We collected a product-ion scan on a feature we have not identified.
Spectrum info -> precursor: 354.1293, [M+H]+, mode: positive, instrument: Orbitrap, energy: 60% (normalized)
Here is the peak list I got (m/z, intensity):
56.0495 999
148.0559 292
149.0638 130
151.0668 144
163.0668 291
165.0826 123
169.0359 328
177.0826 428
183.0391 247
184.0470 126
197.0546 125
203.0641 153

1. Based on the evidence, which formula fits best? C16H20FN3O3S
2. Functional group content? amide; aniline nitrogen; carbamate; thioether; benzene ring; aryl fluoride
3. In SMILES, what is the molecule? CC(=O)NCC1CN(c2ccc(N3CCSCC3)c(F)c2)C(=O)O1
4. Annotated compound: Sutezolid
